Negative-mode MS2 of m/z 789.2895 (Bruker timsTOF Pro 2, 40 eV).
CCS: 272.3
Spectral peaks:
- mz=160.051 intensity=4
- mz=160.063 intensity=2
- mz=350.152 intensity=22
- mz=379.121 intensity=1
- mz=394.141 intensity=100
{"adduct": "[2M-H]-", "formula": "C21H21N3O5", "fragments": "394.141 C21H20N3O5-, 350.152 C20H20N3O3-, 160.051 C8H6N3O-", "rdbe": "13", "smiles": "COc1cc2c(cc1OC)C(CC(=O)O)N(C(=O)c1cccc3cn[nH]c13)CC2", "name": "2-[2-(1H-indazole-7-carbonyl)-6,7-dimethoxy-1,2,3,4-tetrahydroisoquinolin-1-yl]acetic acid"}
